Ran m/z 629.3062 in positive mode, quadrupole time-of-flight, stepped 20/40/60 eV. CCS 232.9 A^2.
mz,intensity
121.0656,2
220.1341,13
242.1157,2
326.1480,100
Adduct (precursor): [2M+Na]+
Which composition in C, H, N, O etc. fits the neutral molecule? C16H21N3O3
Can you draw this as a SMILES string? COC1CC(c2nnc(C)o2)N(Cc2ccc(CO)cc2)C1
